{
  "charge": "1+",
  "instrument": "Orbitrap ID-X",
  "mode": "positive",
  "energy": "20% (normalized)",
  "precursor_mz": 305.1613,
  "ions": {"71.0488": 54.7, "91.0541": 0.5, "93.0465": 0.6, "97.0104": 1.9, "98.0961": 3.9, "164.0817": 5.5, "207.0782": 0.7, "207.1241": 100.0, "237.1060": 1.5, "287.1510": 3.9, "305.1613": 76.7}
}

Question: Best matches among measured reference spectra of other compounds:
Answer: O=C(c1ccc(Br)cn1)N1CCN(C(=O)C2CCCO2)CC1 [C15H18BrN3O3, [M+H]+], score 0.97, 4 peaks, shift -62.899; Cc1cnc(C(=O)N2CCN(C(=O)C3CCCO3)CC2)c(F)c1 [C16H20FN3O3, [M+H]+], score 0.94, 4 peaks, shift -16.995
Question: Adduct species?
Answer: [M+H]+
Question: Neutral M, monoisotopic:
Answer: 304.1535
Question: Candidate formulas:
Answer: C15H20N4O3 (+1.6 ppm), C13H22F2N4S (+2.3 ppm), C15H28O2S2 (+3.1 ppm), C12H24ClF3N2O (+3.6 ppm); 12 CHNOPSFCl formulas within 5 ppm
Question: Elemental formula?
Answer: C15H20N4O3
Question: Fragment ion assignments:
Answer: 287.1510 C15H19N4O2+; 207.1241 C10H15N4O+; 164.0817 C8H10N3O+; 98.0961 C6H12N+; 71.0488 C4H7O+
Question: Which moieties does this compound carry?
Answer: amide, piperazine
Question: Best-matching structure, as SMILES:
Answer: Cc1cncc(C(=O)N2CCN(C(=O)C3CCCO3)CC2)n1
